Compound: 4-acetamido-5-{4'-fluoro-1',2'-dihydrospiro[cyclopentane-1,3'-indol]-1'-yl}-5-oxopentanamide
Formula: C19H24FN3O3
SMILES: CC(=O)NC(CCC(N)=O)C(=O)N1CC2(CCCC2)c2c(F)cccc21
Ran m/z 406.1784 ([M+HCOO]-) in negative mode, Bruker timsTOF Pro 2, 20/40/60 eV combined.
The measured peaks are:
strong (>30%): 127.051 169.062
medium (5-30%): 109.041 190.103
